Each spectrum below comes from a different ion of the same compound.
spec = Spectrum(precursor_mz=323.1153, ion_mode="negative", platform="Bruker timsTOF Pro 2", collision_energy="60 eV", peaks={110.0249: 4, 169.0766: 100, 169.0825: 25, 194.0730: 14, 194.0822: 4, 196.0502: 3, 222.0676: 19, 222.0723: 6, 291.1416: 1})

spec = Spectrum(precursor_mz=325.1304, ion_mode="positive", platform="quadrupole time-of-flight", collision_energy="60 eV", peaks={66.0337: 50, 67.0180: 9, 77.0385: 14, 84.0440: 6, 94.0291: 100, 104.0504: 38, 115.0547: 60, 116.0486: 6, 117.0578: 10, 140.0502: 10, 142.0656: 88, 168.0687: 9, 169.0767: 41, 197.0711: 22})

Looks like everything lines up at 324.1226 from 323.1153 as [M-H]-, 324.1231 from 325.1304 as [M+H]+ neutral.
- Which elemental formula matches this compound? C17H16N4O3
- Give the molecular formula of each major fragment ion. from the [M+H]+ precursor, 197.0711 C12H9N2O+, 169.0767 C11H9N2+, 94.0291 C5H4NO+, 77.0385 C6H5+, 66.0337 C4H4N+
- SMILES: Cc1nc(-c2ccccc2)ncc1C(=O)NC1CCC(=O)NC1=O
